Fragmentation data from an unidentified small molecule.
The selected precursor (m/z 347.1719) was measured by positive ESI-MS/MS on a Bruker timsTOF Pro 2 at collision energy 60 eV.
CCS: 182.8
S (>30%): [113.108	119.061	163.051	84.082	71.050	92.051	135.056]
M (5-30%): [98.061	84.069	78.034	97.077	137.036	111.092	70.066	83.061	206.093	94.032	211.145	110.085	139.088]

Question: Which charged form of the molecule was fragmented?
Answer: [M+H]+
Question: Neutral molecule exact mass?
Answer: 346.1641
Question: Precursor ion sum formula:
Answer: C17H23N4O4+
Question: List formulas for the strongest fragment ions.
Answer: 163.051 C8H7N2O2+, 119.061 C7H7N2+, 113.108 C6H13N2+, 84.082 C5H10N+, 71.050 C4H7O+
Question: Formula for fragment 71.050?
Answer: C4H7O+
Question: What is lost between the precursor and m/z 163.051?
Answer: C9H16N2O2
Question: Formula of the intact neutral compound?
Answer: C17H22N4O4
Question: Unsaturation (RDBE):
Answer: 9
Question: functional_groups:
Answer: amide; tertiary amine; pyridine; piperazine
Question: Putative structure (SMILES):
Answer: O=C(C1CCCO1)N1CCN(CCn2c(=O)oc3cccnc32)CC1
